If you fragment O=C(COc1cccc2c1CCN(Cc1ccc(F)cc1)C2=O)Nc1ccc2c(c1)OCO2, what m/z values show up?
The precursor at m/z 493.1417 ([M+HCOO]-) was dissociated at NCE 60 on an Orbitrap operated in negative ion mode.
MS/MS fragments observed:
strong (>30%): 270.092
medium (5-30%): 146.024 160.040 255.069 360.127
weak (<5%): 251.081
